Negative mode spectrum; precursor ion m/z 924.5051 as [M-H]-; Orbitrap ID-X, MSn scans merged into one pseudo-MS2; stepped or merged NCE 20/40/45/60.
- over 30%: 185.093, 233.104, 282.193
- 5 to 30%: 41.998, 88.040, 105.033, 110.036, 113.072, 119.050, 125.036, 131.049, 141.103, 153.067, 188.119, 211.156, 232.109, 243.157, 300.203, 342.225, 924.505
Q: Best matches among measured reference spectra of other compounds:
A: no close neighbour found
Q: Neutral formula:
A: C43H67N13O10
Q: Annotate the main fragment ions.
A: 342.225 C14H28N7O3-, 243.157 C9H19N6O2-, 185.093 C8H13N2O3-, 141.103 C7H13N2O-, 88.040 C3H6NO2-, 41.998 CNO-
Q: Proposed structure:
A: CCC(C)C(NC(=O)C(Cc1ccc(O)cc1)NC(=O)C(NC(=O)C(CCCN=C(N)N)NC(=O)CNC)C(C)C)C(=O)NC(Cc1cnc[nH]1)C(=O)N1CCCC1C(=O)NC(C)C(=O)O
